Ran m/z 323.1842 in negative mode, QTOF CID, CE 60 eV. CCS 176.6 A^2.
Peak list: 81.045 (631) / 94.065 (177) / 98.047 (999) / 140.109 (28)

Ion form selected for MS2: [M+HCOO]-
Formula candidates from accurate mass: C13H22N6O (+1.8 ppm), C11H27N4O2P (-4.2 ppm), C12H26N2O5 (+6.6 ppm), C15H28F2S (-7.1 ppm); 11 CHNOPSFCl formulas within 10 ppm
Candidate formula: C13H22N6O
Annotate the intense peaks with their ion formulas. 98.047 C2H4N5-; 94.065 C6H8N-
Deduced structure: CCC1(CNC(=O)NCc2nnnn2C2CC2)CCC1
